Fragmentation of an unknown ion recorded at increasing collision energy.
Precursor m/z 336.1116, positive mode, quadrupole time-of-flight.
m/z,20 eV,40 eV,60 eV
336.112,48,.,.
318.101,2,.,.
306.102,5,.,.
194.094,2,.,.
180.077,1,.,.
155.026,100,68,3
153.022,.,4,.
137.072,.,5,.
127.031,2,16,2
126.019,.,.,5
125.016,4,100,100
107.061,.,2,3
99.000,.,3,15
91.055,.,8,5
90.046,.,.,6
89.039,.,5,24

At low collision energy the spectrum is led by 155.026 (C8H8ClO+); at high energy, 125.016 (C7H6Cl+) takes over.
{"adduct": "[M+H]+", "formula": "C16H18ClN3O3", "smiles": "COc1ccc(Cl)cc1CNC(=O)Cn1cc2c(n1)CCOC2"}
